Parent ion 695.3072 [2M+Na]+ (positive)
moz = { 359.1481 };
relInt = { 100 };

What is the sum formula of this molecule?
C19H20N4O2
Interpreted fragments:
359.1481 C19H20N4NaO2+
Which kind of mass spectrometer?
Bruker timsTOF Pro 2
CE:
40 eV
Collision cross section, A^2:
255.4
